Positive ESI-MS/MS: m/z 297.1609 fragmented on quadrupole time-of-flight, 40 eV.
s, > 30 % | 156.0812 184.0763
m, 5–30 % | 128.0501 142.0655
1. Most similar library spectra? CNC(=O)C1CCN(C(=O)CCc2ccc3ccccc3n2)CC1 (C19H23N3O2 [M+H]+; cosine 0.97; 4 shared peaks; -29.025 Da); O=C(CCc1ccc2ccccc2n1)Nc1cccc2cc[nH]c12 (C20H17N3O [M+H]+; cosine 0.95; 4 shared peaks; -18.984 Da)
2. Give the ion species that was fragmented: [M+H]+
3. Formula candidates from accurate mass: C9H22FN6O2P (+3.5 ppm), C12H22F2N2O4 (-3.8 ppm), C18H20N2O2 (+3.9 ppm), C10H25ClN6S (-4.6 ppm); 25 CHNOPSFCl formulas within 10 ppm
4. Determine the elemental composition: C18H20N2O2
5. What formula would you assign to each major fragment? 184.0763 C12H10NO+, 156.0812 C11H10N+, 128.0501 C9H6N+
6. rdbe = 10
7. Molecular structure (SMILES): c1ccc2nc(CCC(=O)N3CC(O)C4(CC4)C3)ccc2c1
